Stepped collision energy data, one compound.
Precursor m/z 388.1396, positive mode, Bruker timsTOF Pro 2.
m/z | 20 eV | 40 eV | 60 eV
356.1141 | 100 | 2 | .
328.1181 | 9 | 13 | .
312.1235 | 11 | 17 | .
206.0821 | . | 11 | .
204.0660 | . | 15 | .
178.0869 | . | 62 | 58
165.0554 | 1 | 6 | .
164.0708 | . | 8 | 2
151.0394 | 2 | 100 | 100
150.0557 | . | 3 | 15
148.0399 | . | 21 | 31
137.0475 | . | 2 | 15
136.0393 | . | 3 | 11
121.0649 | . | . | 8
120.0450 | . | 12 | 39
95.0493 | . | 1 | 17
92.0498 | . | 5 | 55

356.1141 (C19H18NO6+) rules the low-energy spectrum, and 151.0394 (C8H7O3+) rules the high-energy one.
ADDUCT	[M+H]+
FRAGMENTS	356.1141 C19H18NO6+, 328.1181 C18H18NO5+, 312.1235 C18H18NO4+, 206.0821 C11H12NO3+, 204.0660 C11H10NO3+, 178.0869 C10H12NO2+, 151.0394 C8H7O3+, 150.0557 C8H8NO2+
FORMULA	C20H21NO7
SMILES	O(C)C(=O)c1ccc(OC)cc1OCC(=O)Nc1ccc2c(c1)OCCCO2
NAME	methyl 2-{[(3,4-dihydro-2H-1,5-benzodioxepin-7-yl)carbamoyl]methoxy}-4-methoxybenzoate
